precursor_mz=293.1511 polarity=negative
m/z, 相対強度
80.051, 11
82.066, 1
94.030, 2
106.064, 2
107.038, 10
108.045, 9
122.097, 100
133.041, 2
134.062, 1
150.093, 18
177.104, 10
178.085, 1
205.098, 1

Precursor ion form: [M-H]-. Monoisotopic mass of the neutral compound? 294.1580. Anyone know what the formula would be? C15H22N2O4. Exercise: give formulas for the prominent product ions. 150.093 C9H12NO-; 122.097 C8H12N-; 80.051 C5H6N-. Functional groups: carboxylic acid, amide, pyridine. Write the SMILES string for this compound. CC(C)Cc1cc(C(=O)NC(C(=O)O)C(C)C)cc(O)n1. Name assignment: (2R)-2-{[2-hydroxy-6-(2-methylpropyl)pyridin-4-yl]formamido}-3-methylbutanoic acid. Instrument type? Bruker timsTOF Pro 2. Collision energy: 60 eV. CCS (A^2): 180.3.
